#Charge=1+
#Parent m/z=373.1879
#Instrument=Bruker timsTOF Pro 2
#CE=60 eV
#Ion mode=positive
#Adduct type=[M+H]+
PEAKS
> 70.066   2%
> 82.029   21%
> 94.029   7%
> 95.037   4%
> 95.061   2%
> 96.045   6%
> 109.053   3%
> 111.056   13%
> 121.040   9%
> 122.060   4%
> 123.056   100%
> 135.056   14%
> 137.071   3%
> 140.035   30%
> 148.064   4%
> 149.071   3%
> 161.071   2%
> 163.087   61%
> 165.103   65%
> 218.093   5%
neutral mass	372.1798
precursor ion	C19H25N4O4+
fragments	165.103 C9H13N2O+, 163.087 C9H11N2O+, 140.035 C6H6NO3+, 123.056 C6H7N2O+, 82.029 C4H4NO+
formula	C19H24N4O4
rdbe	10
groups	amide; methoxy; aniline nitrogen; pyridine; pyrrolidine
smiles	COCc1cc(C(=O)N2CCC(Oc3cccnc3N3CCCC3)C2)no1
